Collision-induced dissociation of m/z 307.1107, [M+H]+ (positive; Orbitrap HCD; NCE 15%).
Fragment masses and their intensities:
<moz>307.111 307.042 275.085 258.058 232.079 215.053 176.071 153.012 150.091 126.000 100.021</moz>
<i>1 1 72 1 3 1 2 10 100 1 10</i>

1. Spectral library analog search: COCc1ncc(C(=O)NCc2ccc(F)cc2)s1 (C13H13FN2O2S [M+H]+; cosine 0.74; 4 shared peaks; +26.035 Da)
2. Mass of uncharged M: 306.1038
3. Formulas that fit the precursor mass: C15H18N2O3S (-1.3 ppm), C7H20ClFN6O2S (-2.2 ppm), C12H16F2N2O5 (+2.3 ppm), C15H15F5O (-2.9 ppm); 28 CHNOPSFCl formulas within 5 ppm
4. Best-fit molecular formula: C15H18N2O3S
5. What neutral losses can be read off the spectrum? CH4O (methanol) to 275.085
6. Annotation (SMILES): COc1cccc(C(CNC(=O)Nc2cccs2)OC)c1
